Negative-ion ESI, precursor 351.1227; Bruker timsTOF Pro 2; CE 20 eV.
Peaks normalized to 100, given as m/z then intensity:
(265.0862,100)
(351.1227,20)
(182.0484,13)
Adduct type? [M-H]-
Formula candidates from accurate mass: C16H21ClN4O3 (-0.7 ppm), C14H17F5N4O (-6.5 ppm), C9H23F2N4O6P (-6.7 ppm), C22H16N4O (-6.9 ppm), C9H23F3N6OS2 (-7.7 ppm); 81 CHNOPSFCl formulas within 10 ppm
State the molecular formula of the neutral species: C16H21ClN4O3
Formula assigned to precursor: C16H20ClN4O3-
Please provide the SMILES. n1c(N2CCCC2)ncc(Cl)c1C(=O)N(CC(C)C(=O)O)C1CC1
Name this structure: 3-{1-[5-chloro-2-(pyrrolidin-1-yl)pyrimidin-4-yl]-N-cyclopropylformamido}-2-methylpropanoic acid
